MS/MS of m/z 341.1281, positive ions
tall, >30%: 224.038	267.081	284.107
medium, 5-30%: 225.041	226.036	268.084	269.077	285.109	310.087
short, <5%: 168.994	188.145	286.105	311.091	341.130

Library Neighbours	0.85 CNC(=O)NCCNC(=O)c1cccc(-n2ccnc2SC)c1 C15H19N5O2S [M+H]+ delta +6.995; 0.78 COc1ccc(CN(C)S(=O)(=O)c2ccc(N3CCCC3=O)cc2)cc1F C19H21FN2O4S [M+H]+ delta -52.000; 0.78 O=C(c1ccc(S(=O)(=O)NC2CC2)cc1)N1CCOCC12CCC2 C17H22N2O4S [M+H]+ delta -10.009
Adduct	[M+H]+
Candidate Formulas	C14H20N4O4S (+0.9 ppm), C10H20N4O9 (-6.5 ppm), C8H20ClF3N6O3 (-8.6 ppm); 72 CHNOPSFCl formulas within 10 ppm
Formula	C14H20N4O4S
Fragments	310.087 C13H16N3O4S+, 284.107 C12H18N3O3S+, 267.081 C12H15N2O3S+, 224.038 C10H10NO3S+
Neutral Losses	CH5N (methylamine) to 310.087
Smiles	C=CCNS(=O)(=O)c1cccc(C(=O)NCCNC(=O)NC)c1
Name	N-{2-[(methylcarbamoyl)amino]ethyl}-3-[(prop-2-en-1-yl)sulfamoyl]benzamide
Instrument	Bruker timsTOF Pro 2
Collision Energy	20 eV
Ccs	187.5
